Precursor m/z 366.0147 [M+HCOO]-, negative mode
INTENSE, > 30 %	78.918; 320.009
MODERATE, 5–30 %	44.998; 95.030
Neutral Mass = 321.0165
Formula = C15H13BrFNO
Diagnostic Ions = 78.918 = bromide
Smiles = c1cc(F)ccc1C(=O)NC(C)c1ccc(Br)cc1
Instrument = Orbitrap ID-X
Collision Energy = merged NCE 15/20/60
